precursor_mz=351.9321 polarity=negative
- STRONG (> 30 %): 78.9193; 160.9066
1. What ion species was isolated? [M-H]-
2. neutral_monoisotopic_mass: 352.9391
3. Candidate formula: C10H12BrNO4S2
4. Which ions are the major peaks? 160.9066 C4H2BrS-; 78.9193 Br-
5. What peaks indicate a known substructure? 78.9193 = bromide
6. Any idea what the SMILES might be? C1CC(C)N(S(=O)(=O)c2sccc2Br)C1C(=O)O
7. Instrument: Bruker timsTOF Pro 2
8. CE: 60 eV
9. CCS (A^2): 225.7
